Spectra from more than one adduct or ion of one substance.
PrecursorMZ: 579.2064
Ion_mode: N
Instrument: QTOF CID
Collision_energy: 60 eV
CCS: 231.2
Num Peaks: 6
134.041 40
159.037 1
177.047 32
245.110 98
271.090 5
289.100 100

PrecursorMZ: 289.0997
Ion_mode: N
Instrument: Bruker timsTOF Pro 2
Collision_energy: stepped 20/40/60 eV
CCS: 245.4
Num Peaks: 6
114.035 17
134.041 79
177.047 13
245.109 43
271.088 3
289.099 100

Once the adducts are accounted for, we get 290.1068 from 579.2064 as [2M-H]-, 290.1070 from 289.0997 as [M-H]-.
{"formula": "C15H15FN2O3", "fragments": "from the [M-H]- precursor, 245.109 C14H14FN2O-, 177.047 C9H6FN2O-, 134.041 C8H5FN-, 114.035 C8H4N-", "smiles": "O=C(O)C1CCCN(C(=O)c2cc3c(F)cccc3[nH]2)C1"}
